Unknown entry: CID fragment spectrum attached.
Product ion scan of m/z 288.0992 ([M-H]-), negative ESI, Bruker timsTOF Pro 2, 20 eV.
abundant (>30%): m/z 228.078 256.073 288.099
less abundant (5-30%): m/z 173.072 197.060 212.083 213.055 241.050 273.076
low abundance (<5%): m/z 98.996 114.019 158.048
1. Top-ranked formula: C14H15N3O4
2. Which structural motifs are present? ester; amide; methoxy; benzene ring; pyrazole
3. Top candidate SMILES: COC(=O)CNC(=O)c1cc(-c2ccc(OC)cc2)n[nH]1
4. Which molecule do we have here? methyl 2-{[3-(4-methoxyphenyl)-1H-pyrazol-5-yl]formamido}acetate
